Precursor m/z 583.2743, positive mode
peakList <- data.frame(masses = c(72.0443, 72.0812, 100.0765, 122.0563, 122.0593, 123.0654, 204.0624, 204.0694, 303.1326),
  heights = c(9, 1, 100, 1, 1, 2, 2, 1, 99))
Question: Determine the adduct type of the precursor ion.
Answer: [2M+Na]+
Question: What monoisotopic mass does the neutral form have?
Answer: 280.1423
Question: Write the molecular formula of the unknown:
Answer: C14H20N2O4
Question: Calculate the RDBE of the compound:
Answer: 6
Question: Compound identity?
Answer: 2-(dimethylcarbamoyl)ethyl 4H,5H,6H,7H,8H-cyclohepta[d][1,2]oxazole-3-carboxylate
Question: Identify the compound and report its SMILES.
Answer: CN(C)C(=O)CCOC(=O)c1noc2c1CCCCC2
Question: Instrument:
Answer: Bruker timsTOF Pro 2
Question: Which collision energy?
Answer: 60 eV
Question: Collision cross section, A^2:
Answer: 232.6
